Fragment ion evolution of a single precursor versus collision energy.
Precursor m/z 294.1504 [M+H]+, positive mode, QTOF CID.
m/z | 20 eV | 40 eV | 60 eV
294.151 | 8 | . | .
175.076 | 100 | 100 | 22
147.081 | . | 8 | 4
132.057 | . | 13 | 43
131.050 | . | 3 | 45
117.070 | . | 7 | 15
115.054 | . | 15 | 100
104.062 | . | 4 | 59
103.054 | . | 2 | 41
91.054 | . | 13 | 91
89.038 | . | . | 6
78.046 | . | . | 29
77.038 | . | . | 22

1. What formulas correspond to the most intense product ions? 132.057 C9H8O+, 131.050 C9H7O+, 117.070 C9H9+, 115.054 C9H7+, 104.062 C8H8+, 103.054 C8H7+, 91.054 C7H7+, 78.046 C6H6+
2. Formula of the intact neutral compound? C16H20FNO3
3. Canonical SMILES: COc1ccc(C(=O)N2CC(F)CC2CO)cc1C1CC1
